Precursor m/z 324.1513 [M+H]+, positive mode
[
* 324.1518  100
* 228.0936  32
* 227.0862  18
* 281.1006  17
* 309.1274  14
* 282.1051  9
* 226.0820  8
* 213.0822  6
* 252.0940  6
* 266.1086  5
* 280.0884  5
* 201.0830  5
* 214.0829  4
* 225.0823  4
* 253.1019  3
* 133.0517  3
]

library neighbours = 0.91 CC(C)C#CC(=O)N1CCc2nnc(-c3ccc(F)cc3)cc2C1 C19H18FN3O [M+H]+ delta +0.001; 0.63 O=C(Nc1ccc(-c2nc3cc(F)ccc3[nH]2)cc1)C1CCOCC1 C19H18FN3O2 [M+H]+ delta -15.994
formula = C19H18FN3O
fragments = 309.1274 C18H16FN3O+, 282.1051 C16H13FN3O+, 228.0936 C13H11FN3+
smiles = c1c(-c2cccc(F)c2)nnc2c1CN(C(=O)C#CC(C)C)CC2
name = 1-[3-(3-fluorophenyl)-5H,6H,7H,8H-pyrido[4,3-c]pyridazin-6-yl]-4-methylpent-2-yn-1-one
instrument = Bruker timsTOF Pro 2
collision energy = stepped 20/40/60 eV
ccs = 187.8
